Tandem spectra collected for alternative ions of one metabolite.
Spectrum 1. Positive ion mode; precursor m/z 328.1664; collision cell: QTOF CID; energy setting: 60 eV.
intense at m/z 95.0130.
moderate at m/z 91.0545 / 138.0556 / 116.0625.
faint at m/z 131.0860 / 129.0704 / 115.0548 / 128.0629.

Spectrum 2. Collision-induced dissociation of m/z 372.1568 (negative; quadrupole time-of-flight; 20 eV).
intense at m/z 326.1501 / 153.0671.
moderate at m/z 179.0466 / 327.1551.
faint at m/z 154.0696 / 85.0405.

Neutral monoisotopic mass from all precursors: 327.1591 from 328.1664 as [M+H]+; 327.1586 from 372.1568 as [M+HCOO]-.
- what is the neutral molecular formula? C18H21N3O3
- Fragmentation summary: from the [M+HCOO]- precursor, 326.1501 C18H20N3O3-, 179.0466 C8H7N2O3-, 153.0671 C7H9N2O2-
- Write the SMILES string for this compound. O=C(NCCNC(=O)c1ccco1)NCC1CC1c1ccccc1
